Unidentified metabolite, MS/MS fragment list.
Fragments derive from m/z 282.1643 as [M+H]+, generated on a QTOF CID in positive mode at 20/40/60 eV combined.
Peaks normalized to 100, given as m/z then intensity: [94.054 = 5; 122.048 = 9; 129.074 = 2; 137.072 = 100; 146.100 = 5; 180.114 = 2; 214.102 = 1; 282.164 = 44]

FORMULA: C14H23N3OS
SMILES: CC(C)c1cc(C(=O)N2CCSC(C(C)C)C2)n[nH]1
NAME: 2-(propan-2-yl)-4-[5-(propan-2-yl)-1H-pyrazole-3-carbonyl]thiomorpholine
